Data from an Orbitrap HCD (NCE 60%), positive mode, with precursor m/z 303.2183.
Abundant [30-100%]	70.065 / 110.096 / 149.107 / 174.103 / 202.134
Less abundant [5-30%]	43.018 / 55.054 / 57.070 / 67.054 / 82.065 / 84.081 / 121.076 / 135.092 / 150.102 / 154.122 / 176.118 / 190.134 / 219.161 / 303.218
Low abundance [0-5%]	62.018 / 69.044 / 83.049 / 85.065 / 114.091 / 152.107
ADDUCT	[M+H]+
NEUTRAL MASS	302.2107
FORMULA	C17H26N4O
RDBE	7
GROUPS	tertiary amine, aniline nitrogen, pyrrolidine, pyrimidine
NAME	N-[1-(oxan-4-yl)pyrrolidin-3-yl]-5,6,7,8-tetrahydroquinazolin-4-amine
SMILES	c1nc2c(c(NC3CCN(C4CCOCC4)C3)n1)CCCC2
